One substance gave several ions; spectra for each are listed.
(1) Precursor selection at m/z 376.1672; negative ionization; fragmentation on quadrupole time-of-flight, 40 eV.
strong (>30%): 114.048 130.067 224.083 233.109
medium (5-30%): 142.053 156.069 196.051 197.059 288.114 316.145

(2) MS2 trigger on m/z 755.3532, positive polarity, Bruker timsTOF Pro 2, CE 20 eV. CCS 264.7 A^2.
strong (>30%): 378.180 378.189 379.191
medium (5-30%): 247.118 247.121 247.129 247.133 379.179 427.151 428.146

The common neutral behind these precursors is 377.1745 from 376.1672 as [M-H]-; 377.1730 from 755.3532 as [2M+H]+.
{"formula": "C22H23N3O3", "fragments": "from the [M-H]- precursor, 316.145 C20H18N3O-; 233.109 C16H13N2-; 224.083 C13H10N3O-; 156.069 C10H8N2-", "smiles": "O=C(O)C1(CNCc2cn(Cc3ccccc3)nc2-c2ccccc2)COC1"}
